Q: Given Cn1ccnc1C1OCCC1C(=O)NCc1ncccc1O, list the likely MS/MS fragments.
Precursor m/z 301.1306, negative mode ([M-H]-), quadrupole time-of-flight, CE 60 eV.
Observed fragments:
TALL (>30%): 67.0298 / 81.0451 / 106.0540 / 107.0378 / 123.0561. MEDIUM (5-30%): 65.0147 / 80.0374 / 94.0285 / 105.0456 / 117.0453 / 121.0410 / 121.0766 / 147.0566 / 166.0631 / 166.0691. SHORT (<5%): 148.0531.
